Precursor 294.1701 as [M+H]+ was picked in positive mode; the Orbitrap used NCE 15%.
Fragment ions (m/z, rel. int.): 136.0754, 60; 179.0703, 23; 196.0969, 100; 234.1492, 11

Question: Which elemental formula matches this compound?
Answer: C16H23NO4
Question: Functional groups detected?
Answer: ester; amide; phenol; methoxy; benzene ring
Question: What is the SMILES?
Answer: CCCCCC(=O)NC(Cc1ccc(O)cc1)C(=O)OC
Question: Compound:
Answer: Defensamide
